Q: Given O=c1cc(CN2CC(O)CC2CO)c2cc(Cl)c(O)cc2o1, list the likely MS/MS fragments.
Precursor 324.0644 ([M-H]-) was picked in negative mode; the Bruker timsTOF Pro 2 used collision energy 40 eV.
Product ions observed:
>30%:
324.066 [C15H15ClNO5-], 207.993, 179.998 [C9H5ClO2-]
5-30%:
266.022 [C12H9ClNO4-], 144.022
<5%:
194.985 [C9H4ClO3-], 116.026
CCS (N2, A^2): 171.7
